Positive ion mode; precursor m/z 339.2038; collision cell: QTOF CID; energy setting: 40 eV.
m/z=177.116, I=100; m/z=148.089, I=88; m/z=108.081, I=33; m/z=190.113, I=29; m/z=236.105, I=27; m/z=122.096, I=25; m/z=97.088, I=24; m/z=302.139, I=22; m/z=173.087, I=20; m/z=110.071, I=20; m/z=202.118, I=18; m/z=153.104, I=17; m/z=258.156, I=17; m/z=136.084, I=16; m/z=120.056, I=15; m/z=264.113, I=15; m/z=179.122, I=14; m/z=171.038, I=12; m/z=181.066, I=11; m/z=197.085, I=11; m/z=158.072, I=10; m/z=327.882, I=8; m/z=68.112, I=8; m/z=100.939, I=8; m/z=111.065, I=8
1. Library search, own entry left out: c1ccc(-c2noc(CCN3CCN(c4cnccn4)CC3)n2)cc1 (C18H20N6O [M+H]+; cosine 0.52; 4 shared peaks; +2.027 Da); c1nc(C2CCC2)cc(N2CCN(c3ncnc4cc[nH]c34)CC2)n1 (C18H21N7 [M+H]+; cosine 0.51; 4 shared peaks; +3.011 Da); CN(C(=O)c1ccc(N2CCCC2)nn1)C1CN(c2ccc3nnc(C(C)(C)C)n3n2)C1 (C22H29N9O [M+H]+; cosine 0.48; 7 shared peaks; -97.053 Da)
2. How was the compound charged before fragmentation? [M+H]+
3. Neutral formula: C17H22N8
4. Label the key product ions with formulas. 177.116 C9H13N4+; 148.089 C8H10N3+; 108.081 C7H10N+
5. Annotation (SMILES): Cc1nnc(C2CN(C)CC23CN(c2nnc(C)c(C)c2C#N)C3)[nH]1
